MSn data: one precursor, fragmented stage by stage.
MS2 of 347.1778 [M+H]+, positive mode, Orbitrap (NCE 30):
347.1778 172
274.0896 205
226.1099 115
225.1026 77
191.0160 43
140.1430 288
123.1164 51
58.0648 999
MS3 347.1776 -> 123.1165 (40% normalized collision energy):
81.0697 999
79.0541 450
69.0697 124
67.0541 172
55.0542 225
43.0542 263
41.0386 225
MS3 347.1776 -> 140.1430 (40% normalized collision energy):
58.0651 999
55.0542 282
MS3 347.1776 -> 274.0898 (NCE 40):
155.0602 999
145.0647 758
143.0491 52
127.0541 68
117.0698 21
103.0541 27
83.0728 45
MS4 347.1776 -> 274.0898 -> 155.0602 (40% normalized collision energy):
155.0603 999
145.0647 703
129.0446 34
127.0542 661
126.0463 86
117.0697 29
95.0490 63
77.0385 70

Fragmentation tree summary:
C19H27N2O2S+ -(C10H12N2O2S)-> C9H15+
C19H27N2O2S+ -(C10H9NO2S)-> C9H18N+
C19H27N2O2S+ -(C4H11N)-> C15H16NO2S+
Formula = C19H26N2O2S
Smiles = CC1(C)CC(NS(=O)(=O)c2cccc3ccccc23)CC(C)(C)N1
